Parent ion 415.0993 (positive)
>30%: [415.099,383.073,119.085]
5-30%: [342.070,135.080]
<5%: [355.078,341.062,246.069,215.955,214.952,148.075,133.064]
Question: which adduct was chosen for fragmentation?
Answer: [M+H]+
Question: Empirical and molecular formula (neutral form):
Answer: C20H19ClN4O2S
Question: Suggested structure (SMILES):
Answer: COC(=O)CC1N=C(c2ccc(Cl)cc2)c2c(sc(C)c2C)-n2c(C)nnc21
Question: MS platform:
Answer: Orbitrap ID-X
Question: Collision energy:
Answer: NCE 20%
